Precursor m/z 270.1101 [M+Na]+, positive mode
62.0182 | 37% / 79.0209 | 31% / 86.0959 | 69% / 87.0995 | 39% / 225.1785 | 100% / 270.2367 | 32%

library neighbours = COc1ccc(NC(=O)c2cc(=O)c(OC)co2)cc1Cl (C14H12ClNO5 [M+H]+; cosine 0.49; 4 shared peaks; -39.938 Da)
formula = C14H17NO3
smiles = O=C(O)C1CCCCC1C(=O)Nc1ccccc1
instrument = Orbitrap ID-X
collision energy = NCE 30
